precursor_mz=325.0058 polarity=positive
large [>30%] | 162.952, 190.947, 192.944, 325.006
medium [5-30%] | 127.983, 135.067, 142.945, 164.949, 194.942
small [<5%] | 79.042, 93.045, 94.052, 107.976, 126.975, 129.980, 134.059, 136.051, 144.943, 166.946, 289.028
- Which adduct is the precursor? [M+H]+
- What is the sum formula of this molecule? C13H7Cl2FN4O
- Write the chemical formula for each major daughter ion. 190.947 C7H2Cl2FO+; 162.952 C6H2Cl2F+; 142.945 C6HCl2+; 135.067 C6H7N4+; 127.983 C6H2ClF+
- rdbe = 11
- Which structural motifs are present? amide, benzene ring, pyridine, aryl fluoride, aryl chloride
- Candidate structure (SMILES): c1ccn2c(NC(=O)c3cc(F)c(Cl)cc3Cl)nnc2c1
- Name: 2,4-dichloro-5-fluoro-N-{[1,2,4]triazolo[4,3-a]pyridin-3-yl}benzamide
- Instrument: Bruker timsTOF Pro 2
- Which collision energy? stepped 20/40/60 eV
- Collision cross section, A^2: 168.9
